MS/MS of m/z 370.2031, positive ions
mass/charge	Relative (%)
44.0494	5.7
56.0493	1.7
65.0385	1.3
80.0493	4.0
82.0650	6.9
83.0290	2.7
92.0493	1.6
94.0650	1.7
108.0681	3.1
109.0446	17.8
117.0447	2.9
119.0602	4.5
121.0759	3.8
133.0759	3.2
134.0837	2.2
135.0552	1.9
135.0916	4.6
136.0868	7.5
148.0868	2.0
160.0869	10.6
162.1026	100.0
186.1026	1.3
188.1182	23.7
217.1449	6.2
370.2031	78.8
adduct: [M+H]+
candidate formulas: C23H23N5 (+1.3 ppm), C20H24FN5O (-1.8 ppm), C19H31NO4S (-4.2 ppm); 23 CHNOPSFCl formulas within 5 ppm
formula: C20H24FN5O
fragments: 188.1182 C11H14N3+; 162.1026 C9H12N3+; 109.0446 C7H6F+
diagnostic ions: 109.0446 = fluorobenzyl
rdbe: 11
smiles: n1nc(C2CC2)ccc1N1CCN(CC(=O)NCc2ccc(F)cc2)CC1
instrument: Orbitrap ID-X, MSn scans merged into one pseudo-MS2
collision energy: stepped or merged NCE 20/40/45/60
